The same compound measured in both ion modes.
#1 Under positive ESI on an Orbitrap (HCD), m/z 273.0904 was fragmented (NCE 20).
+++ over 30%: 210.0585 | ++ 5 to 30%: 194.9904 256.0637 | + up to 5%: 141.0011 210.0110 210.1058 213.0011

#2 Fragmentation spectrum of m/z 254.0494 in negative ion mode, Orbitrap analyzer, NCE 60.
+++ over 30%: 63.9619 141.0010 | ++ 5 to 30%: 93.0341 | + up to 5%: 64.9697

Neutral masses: 255.0566 from 273.0904 as [M+NH4]+; 255.0567 from 254.0494 as [M-H]-.
{"formula": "C11H13NO4S", "fragments": "from the [M+NH4]+ precursor, 256.0637 C11H14NO4S+; 210.0585 C10H12NO2S+", "class": "Organic acids and derivatives / Carboxylic acids and derivatives", "smiles": "O=C(O)C1CCCN1S(=O)(=O)c1ccccc1", "name": "(2R)-1-(benzenesulfonyl)pyrrolidine-2-carboxylic acid"}
